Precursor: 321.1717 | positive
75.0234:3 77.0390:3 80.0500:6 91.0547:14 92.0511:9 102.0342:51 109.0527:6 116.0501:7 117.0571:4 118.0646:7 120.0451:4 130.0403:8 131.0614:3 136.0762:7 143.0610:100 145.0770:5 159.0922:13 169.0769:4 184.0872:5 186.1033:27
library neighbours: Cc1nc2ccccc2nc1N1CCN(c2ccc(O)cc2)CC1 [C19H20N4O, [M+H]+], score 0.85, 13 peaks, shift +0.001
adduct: [M+H]+
neutral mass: 320.1637
formula: C19H20N4O
smiles: Cc1nc2ccccc2nc1N1CCN(c2ccccc2O)CC1
instrument: Bruker timsTOF Pro 2
collision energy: 60 eV
ccs: 175.1
